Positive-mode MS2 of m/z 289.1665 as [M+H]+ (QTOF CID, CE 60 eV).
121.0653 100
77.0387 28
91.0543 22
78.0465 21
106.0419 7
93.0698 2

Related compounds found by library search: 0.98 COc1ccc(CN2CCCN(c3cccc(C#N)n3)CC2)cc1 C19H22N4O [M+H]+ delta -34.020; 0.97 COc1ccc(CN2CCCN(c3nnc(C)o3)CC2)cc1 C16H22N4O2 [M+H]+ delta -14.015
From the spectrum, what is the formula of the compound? C15H20N4O2
Parent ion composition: C15H21N4O2+
Mass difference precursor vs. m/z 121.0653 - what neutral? C7H12N4O
Write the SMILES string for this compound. COc1ccc(CNC(=O)NCCCn2ccnc2)cc1
